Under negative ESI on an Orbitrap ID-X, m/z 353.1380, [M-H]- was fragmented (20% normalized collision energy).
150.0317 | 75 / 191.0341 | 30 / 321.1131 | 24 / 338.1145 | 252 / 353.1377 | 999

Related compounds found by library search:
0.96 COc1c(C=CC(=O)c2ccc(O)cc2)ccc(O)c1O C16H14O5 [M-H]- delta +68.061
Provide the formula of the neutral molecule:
C21H22O5
What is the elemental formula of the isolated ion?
C21H21O5-
Neutral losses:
CH3 (a methyl radical) to 338.1145
Determine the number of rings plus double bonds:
11
Superclass/class:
Linear 1,3-diarylpropanoids / Chalcones and dihydrochalcones
Give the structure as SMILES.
COc1c(C=CC(=O)c2ccc(O)c(CC=C(C)C)c2)ccc(O)c1O
Library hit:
Licochalcone D
Known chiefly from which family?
Fabaceae
